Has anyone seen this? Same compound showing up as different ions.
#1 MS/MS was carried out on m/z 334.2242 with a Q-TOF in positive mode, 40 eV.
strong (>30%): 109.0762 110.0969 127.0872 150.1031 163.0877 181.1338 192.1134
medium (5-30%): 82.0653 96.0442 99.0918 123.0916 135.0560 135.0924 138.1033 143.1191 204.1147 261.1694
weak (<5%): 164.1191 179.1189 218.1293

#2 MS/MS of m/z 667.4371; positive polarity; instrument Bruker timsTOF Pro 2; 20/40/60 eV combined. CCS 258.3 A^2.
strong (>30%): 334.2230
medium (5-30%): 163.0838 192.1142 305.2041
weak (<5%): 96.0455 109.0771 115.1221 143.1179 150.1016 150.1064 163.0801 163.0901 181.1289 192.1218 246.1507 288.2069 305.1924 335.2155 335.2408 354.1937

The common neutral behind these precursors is 333.2169 from 334.2242 as [M+H]+, 333.2149 from 667.4371 as [2M+H]+.
Which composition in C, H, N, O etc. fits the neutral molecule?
C17H27N5O2
For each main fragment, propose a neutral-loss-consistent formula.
from the [M+H]+ precursor, 181.1338 C10H17N2O+; 163.0877 C9H11N2O+; 150.1031 C8H12N3+; 127.0872 C6H11N2O+; 109.0762 C6H9N2+
Structure, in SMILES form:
C1NCC(C(=O)N2CCCN(CC)C(=O)C2)C1c1cnn(C)c1C
Common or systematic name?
4-[(3R,4S)-4-(1,5-dimethyl-1H-pyrazol-4-yl)pyrrolidine-3-carbonyl]-1-ethyl-1,4-diazepan-2-one
